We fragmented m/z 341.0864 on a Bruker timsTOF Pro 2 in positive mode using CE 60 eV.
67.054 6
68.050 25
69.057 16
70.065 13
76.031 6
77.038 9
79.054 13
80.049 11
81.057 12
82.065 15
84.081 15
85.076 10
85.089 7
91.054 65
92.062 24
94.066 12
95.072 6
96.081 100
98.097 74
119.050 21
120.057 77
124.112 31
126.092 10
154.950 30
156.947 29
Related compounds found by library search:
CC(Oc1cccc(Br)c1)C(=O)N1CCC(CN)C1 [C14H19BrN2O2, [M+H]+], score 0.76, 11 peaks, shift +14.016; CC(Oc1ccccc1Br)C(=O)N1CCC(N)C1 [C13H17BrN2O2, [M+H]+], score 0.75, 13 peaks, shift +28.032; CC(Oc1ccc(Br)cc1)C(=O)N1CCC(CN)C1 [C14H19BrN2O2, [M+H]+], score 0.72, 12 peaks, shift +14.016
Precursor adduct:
[M+H]+
What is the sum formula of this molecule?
C15H21BrN2O2
Formula, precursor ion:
C15H22BrN2O2+
What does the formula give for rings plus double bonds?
6
Write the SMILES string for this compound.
CC(Oc1ccccc1Br)C(=O)N1CCC(CN)CC1
